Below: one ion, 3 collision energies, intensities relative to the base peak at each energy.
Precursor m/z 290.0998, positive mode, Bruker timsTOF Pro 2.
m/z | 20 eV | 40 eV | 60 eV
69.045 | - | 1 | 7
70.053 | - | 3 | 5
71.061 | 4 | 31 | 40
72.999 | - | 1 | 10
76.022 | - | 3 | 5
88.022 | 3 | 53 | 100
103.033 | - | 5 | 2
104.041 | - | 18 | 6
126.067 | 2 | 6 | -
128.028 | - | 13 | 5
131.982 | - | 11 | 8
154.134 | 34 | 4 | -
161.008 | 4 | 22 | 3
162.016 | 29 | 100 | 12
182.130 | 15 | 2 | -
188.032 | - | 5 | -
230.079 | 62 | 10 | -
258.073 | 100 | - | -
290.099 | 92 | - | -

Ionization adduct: [M+H]+
Top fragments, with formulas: 258.073 C10H16N3OS2+, 230.079 C9H16N3S2+, 162.016 C4H8N3S2+, 128.028 C4H6N3S+
Formula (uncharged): C11H19N3O2S2
Write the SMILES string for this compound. COC(=O)C(CC(C)C)Sc1nnc(N(C)C)s1
